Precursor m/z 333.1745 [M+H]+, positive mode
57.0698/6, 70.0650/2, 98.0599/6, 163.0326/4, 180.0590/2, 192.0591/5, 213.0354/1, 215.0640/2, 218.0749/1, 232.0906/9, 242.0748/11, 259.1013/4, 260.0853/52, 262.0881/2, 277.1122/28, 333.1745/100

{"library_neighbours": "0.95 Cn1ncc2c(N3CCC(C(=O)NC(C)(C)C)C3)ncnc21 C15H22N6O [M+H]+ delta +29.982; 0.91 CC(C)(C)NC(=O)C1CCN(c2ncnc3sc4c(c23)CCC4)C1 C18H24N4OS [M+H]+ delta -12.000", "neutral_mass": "332.1671", "formula": "C17H24N4OS", "rdbe": "8", "name": "N-tert-butyl-1-{6-ethylthieno[2,3-d]pyrimidin-4-yl}pyrrolidine-3-carboxamide", "smiles": "CCc1cc2c(N3CCC(C(=O)NC(C)(C)C)C3)ncnc2s1", "instrument": "Orbitrap ID-X", "collision_energy": "merged NCE 20/45/60"}
